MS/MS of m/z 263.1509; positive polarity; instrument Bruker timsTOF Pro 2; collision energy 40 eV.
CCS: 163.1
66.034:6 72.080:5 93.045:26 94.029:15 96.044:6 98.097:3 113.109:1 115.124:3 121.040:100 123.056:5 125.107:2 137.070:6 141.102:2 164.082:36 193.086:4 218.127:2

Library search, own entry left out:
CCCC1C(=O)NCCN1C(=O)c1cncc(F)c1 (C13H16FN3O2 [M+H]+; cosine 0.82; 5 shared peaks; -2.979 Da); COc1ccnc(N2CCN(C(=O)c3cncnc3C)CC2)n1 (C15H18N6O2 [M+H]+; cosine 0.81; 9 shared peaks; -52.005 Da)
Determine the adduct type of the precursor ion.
[M+H]+
Mass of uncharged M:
262.1430
Candidate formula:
C13H18N4O2
Structure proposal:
CCCC1C(=O)NCCN1C(=O)c1cncnc1C
